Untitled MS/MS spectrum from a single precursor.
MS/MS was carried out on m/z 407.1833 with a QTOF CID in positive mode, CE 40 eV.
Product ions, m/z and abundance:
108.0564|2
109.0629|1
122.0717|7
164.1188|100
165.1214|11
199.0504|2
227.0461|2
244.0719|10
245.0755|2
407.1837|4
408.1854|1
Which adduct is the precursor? [M+H]+
What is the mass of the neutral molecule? 406.1753
Elemental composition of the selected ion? C21H23N6O3+
Q: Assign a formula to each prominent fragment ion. 244.0719 C12H10N3O3+; 164.1188 C9H14N3+; 122.0717 C6H8N3+
m/z 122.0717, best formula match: C6H8N3+
Anyone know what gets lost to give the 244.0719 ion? C9H13N3
What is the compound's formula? C21H22N6O3
From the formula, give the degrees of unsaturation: 14
Anyone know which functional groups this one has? amide; pyridine; furan
Canonical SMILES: Cc1noc2nc(-c3ccco3)cc(C(=O)NCCc3nnc4n3CCCCC4)c12
